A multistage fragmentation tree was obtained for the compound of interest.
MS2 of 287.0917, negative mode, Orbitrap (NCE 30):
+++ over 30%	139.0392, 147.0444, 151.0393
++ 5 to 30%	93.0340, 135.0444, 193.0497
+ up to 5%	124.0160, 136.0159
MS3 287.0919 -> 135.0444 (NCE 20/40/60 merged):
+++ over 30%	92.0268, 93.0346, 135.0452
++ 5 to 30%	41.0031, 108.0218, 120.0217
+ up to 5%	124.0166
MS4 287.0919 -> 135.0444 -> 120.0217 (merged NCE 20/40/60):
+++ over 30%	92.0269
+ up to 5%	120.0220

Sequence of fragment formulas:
C16H15O5- -(C8H8O3)-> C8H7O2- -(CH3)-> C7H4O2-
Adduct	[M-H]-
Formula	C16H16O5
Class	Phenylpropanoids and polyketides > Linear 1,3-diarylpropanoids
Np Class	Shikimates and Phenylpropanoids / Flavonoids / Chalcones
Name	Loureirin D
Smiles	COc1cc(O)cc(O)c1CCC(=O)c1ccc(O)cc1
Reported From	Dracaena cochinchinensis
